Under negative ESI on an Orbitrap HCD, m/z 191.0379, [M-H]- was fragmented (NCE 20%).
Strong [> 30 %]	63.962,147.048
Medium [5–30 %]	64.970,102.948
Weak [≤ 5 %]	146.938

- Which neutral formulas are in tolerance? C8H5FN4O (+2.3 ppm), C7H12O4S (-2.4 ppm), C8H13FS2 (+4.7 ppm); 5 CHNOPSFCl formulas within 5 ppm
- What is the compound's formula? C7H12O4S
- Output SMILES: O=C(O)C1CCCCCS1(=O)=O
